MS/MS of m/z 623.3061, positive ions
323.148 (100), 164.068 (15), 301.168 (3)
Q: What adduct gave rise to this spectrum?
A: [2M+Na]+
Q: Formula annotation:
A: C16H20N4O2
Q: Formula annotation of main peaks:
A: 323.148 C16H20N4NaO2+, 164.068 C7H11NNaO2+
Q: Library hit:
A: 1-[2-(methoxymethyl)pyrrolidin-1-yl]-2-(4-phenyl-1H-1,2,3-triazol-1-yl)ethan-1-one
Q: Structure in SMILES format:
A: N1(C(=O)Cn2cc(-c3ccccc3)nn2)CCCC1COC
Q: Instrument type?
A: Bruker timsTOF Pro 2
Q: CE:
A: stepped 20/40/60 eV
Q: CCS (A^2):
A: 237.8
